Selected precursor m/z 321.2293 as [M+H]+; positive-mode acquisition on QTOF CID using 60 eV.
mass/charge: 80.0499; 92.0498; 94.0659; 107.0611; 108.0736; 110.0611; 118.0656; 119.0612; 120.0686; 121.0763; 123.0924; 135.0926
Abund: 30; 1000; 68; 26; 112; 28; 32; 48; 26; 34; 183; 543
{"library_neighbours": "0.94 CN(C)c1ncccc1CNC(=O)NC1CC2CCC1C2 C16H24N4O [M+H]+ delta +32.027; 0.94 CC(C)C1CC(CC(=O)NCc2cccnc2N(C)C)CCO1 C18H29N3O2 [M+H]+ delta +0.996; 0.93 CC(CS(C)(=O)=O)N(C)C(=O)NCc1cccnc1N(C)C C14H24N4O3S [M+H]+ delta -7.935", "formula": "C17H28N4O2", "fragments": "135.0926 C8H11N2+, 123.0924 C7H11N2+, 119.0612 C7H7N2+, 94.0659 C6H8N+, 92.0498 C6H6N+", "name": "N-{[2-(dimethylamino)pyridin-3-yl]methyl}-4-(methoxymethyl)azepane-1-carboxamide", "smiles": "C1CCC(COC)CCN1C(=O)NCc1cccnc1N(C)C"}
